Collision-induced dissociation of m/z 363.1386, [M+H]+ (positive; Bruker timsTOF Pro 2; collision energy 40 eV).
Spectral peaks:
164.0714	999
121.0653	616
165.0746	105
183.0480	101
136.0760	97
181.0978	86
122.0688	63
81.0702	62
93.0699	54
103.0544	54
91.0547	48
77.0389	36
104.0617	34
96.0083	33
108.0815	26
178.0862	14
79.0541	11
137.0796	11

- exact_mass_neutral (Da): 362.1300
- Precursor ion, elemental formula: C18H23N2O4S+
- From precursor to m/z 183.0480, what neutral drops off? C9H12N2O2
- Candidate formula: C18H22N2O4S
- Structure, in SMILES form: CC(NC(=O)c1coc(C2CCCC2)n1)c1ccc(S(C)(=O)=O)cc1
